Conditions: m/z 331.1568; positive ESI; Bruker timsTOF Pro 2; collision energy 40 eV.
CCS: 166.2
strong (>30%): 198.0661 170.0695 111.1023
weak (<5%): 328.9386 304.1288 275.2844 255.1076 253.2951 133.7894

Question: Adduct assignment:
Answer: [M+H]+
Question: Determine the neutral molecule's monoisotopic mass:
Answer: 330.1492
Question: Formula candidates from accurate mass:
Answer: C17H19FN4O2 (+1.0 ppm), C14H28F2O2S2 (-1.1 ppm), C14H20F2N4O3 (-2.5 ppm), C14H23ClF4N2 (+2.8 ppm), C17H28ClO2P (-6.1 ppm); 49 CHNOPSFCl formulas within 10 ppm
Question: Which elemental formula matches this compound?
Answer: C17H19FN4O2
Question: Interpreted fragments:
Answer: 198.0661 C11H8N3O+, 170.0695 C10H8N3+
Question: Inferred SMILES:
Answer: n1ccnc(Nc2cccc(C(=O)N3CCCC(F)(CO)C3)c2)c1
